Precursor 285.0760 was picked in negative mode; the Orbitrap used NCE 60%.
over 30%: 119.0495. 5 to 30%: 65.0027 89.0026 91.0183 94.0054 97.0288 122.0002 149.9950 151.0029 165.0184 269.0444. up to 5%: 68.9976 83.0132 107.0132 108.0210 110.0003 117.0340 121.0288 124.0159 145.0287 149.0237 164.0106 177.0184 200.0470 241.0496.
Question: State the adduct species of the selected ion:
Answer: [M-H]-
Question: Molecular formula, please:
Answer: C16H14O5
Question: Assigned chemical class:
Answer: Linear 1,3-diarylpropanoids
Question: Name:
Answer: Helichrysetin
Question: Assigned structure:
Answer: c1cc(O)ccc1C=CC(=O)c1c(O)cc(O)cc1OC
Question: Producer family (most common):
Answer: Zingiberaceae
